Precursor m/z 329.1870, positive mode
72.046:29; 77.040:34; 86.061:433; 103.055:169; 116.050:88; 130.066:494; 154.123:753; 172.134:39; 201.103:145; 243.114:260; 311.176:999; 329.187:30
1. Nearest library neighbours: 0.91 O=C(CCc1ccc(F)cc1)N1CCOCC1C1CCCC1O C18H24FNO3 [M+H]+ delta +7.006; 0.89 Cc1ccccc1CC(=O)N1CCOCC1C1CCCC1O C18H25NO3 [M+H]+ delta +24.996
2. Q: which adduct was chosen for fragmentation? [M+H]+
3. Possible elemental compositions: C19H24N2O3 (+3.1 ppm), C9H22F2N8O3 (+4.4 ppm), C11H29ClN6OS (-4.5 ppm); 38 CHNOPSFCl formulas within 10 ppm
4. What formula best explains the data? C19H24N2O3
5. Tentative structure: N#Cc1ccc(CCC(=O)N2CCOCC2C2CCCC2O)cc1
6. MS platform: Bruker timsTOF Pro 2
7. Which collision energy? 20/40/60 eV combined
8. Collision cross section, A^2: 175.7
